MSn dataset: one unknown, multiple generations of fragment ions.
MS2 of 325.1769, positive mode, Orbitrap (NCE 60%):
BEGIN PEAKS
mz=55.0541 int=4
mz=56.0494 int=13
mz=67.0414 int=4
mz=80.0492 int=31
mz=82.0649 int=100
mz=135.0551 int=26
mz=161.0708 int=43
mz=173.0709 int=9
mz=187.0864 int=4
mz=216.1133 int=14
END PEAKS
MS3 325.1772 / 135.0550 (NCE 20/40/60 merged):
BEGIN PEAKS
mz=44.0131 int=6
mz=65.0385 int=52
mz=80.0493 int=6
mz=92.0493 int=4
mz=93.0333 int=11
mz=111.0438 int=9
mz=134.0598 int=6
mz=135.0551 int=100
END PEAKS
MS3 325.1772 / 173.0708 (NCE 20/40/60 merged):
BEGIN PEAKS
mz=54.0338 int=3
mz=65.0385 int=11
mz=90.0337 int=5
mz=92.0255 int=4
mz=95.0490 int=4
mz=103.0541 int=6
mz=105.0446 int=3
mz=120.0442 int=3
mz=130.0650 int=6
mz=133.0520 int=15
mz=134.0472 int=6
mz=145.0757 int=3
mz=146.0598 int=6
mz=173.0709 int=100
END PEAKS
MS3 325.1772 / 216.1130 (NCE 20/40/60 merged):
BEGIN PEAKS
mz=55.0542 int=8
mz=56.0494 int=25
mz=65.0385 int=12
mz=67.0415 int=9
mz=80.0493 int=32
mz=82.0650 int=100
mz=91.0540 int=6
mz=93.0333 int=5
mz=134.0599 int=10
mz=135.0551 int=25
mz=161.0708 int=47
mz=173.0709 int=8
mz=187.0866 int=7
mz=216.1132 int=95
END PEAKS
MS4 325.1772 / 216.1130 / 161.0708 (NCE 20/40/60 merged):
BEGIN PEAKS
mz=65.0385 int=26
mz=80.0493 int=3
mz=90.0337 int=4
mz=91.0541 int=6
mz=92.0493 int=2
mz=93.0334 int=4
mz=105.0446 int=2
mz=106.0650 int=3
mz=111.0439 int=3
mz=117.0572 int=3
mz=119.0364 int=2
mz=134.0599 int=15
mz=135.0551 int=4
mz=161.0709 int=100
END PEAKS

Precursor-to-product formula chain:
C17H21N6O+, minus C10H14N4 gives C7H7N2O+
C17H21N6O+, minus C7H12N4 gives C10H9N2O+
C17H21N6O+, minus C5H7N3 gives C12H14N3O+, minus C3H5N gives C9H9N2O+
Question: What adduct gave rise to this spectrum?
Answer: [M+H]+
Question: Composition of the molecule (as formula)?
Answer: C17H20N6O
Question: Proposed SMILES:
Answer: c1ccc2oc(N3CCN(Cc4nnc5n4CCC5)CC3)nc2c1
